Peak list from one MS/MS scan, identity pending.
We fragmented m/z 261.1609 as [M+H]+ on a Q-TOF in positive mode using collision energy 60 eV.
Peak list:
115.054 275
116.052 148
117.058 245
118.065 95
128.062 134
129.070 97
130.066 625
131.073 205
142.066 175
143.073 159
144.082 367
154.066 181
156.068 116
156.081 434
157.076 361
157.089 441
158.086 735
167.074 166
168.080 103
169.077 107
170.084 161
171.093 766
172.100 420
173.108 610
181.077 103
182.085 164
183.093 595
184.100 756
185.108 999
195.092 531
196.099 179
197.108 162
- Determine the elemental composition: C15H20N2O2
- Connectivity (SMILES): COCC(O)CNc1c(C)c(C)nc2ccccc12
